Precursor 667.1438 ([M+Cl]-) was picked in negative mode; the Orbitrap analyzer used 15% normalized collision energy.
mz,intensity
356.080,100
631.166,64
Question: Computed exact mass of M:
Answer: 632.1741
Question: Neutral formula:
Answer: C30H32O15
Question: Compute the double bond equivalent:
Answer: 15
Question: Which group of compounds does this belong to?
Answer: Lipids and lipid-like molecules > Prenol lipids
Question: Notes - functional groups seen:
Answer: ester, phenol, alcohol, glycoside, benzene ring
Question: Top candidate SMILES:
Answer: CC12CC3(O)OC(O1)C1(COC(=O)c4ccccc4)C3CC21OC1OC(COC(=O)c2cc(O)c(O)c(O)c2)C(O)C(O)C1O
Question: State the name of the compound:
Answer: galloylpaeoniflorin
Question: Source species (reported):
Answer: Paeonia lactiflora, Paeonia suffruticosa, among others
